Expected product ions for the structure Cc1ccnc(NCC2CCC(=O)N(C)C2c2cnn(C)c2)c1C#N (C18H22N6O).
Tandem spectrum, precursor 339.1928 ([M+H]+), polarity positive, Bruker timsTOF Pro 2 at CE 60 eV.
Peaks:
ions:
  80.0501: 23  # C5H6N+
  94.0654: 43  # C6H8N+
  95.0617: 22  # C5H7N2+
  117.0452: 29  # C7H5N2+
  119.0613: 31  # C7H7N2+
  121.0766: 96  # C7H9N2+
  133.0765: 100  # C8H9N2+
  146.0718: 67  # C8H8N3+
CCS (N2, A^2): 182.8
